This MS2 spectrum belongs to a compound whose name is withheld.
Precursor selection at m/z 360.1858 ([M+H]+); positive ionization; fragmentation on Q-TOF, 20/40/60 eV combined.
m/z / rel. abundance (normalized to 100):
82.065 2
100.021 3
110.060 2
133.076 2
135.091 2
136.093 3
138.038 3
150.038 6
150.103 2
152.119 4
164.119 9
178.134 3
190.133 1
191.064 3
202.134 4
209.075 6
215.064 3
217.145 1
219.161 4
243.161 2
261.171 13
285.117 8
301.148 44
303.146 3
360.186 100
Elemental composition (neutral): C18H25N5OS. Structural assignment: CC(=O)NC1(c2nc(C)cs2)CCN(c2cc(C)nc(C(C)C)n2)C1.
